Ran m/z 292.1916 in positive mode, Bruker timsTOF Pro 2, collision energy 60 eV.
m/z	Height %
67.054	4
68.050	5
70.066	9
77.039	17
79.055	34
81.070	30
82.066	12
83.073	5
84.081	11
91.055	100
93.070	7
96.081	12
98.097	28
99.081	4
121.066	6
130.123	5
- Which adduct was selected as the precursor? [M+H]+
- Give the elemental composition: C17H25NO3
- 2D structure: COCC1(C)CCN(C(=O)CCOc2cccc(C)c2)C1
- Compound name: 1-[3-(methoxymethyl)-3-methylpyrrolidin-1-yl]-3-(3-methylphenoxy)propan-1-one
